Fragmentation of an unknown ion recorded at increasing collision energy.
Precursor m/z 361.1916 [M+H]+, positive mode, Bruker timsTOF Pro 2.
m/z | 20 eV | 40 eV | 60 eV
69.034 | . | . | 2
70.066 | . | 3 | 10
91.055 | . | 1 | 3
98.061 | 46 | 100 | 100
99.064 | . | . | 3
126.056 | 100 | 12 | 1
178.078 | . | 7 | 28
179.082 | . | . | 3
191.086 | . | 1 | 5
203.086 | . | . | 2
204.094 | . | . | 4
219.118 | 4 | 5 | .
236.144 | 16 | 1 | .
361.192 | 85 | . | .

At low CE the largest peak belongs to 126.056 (C6H8NO2+); by high CE, 98.061 (C5H8NO+) is largest.
Q: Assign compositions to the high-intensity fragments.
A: 236.144 C17H18N+, 178.078 C14H10+, 126.056 C6H8NO2+, 98.061 C5H8NO+, 70.066 C4H8N+
Q: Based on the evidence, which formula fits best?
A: C23H24N2O2
Q: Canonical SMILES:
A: O=C(CN1CCCC1=O)NCC1CC2c3ccccc3C1c1ccccc12
